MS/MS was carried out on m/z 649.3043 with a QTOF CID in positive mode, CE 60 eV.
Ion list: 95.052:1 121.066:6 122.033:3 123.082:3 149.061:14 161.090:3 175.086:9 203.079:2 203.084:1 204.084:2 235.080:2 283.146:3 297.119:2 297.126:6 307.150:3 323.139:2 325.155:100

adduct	[2M+H]+
formula	C19H20N2O3
smiles	CCOc1cccc(C(=O)Nc2ccc3c(c2)CCC(=O)N3C)c1
